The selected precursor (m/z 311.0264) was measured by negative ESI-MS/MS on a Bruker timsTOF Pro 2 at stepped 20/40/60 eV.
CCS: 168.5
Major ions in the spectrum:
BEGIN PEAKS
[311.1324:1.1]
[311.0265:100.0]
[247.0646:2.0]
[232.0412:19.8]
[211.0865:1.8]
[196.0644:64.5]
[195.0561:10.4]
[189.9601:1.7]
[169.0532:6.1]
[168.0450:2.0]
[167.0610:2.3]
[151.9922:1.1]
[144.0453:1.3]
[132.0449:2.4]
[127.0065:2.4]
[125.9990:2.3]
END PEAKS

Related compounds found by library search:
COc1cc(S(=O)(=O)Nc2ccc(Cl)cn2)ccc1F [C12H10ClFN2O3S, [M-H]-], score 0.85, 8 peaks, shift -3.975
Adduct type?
[M-H]-
Neutral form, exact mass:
312.0335
Elemental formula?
C13H13ClN2O3S
Predicted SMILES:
COc1cc(C)ccc1S(=O)(=O)Nc1ccc(Cl)cn1
